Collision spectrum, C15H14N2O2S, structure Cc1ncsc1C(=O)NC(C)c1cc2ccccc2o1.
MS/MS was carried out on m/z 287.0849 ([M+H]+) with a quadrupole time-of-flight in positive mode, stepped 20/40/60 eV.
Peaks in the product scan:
73.0113 58
91.0547 66
100.0222 420
115.0551 145
117.0708 121
126.0016 92
127.0550 25
143.0285 999
145.0659 208
287.0853 548
